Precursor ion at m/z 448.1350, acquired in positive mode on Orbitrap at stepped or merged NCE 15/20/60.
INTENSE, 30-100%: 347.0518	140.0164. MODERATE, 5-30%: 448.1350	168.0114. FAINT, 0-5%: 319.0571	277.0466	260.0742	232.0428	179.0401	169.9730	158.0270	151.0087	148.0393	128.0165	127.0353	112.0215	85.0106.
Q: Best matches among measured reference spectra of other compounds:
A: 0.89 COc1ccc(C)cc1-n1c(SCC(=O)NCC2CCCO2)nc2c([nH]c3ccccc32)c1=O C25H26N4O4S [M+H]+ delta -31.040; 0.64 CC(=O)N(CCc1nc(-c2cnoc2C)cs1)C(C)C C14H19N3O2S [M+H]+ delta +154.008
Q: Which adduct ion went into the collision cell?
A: [M+H]+
Q: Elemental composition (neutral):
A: C21H25N3O4S2
Q: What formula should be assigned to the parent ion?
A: C21H26N3O4S2+
Q: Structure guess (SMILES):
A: CCOc1ccc(-n2c(SCC(=O)NCC3CCCO3)nc3c(c2=O)SCC3)cc1
